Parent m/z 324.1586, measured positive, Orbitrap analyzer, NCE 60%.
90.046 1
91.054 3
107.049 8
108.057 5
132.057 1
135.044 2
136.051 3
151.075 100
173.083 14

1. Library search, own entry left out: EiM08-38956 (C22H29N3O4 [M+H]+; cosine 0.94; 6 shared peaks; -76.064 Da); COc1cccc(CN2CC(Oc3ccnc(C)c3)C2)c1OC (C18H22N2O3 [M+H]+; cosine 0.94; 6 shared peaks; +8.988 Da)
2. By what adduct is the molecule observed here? [M+H]+
3. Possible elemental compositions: C10H19F2N7O3 (-1.3 ppm), C20H21NO3 (-2.5 ppm), C12H23ClFN5O2 (-3.4 ppm), C13H26NO6P (+4.8 ppm); 18 CHNOPSFCl formulas within 5 ppm
4. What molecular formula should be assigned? C20H21NO3
5. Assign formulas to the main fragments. 173.083 C11H11NO+; 151.075 C9H11O2+; 108.057 C7H8O+; 107.049 C7H7O+; 91.054 C7H7+
6. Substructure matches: methoxy; benzene ring; pyridine
7. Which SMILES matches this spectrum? COc1ccc(CCc2cc(=O)c3ccccc3n2C)cc1OC
